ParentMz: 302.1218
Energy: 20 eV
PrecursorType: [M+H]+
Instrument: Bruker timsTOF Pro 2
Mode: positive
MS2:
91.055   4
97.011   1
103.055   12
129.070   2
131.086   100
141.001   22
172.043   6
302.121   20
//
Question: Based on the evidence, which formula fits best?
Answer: C17H19NO2S
Question: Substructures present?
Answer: carboxylic acid; tertiary amine; benzene ring; thiophene
Question: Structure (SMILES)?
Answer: CN(Cc1ccc(C(=O)O)s1)CC1(c2ccccc2)CC1
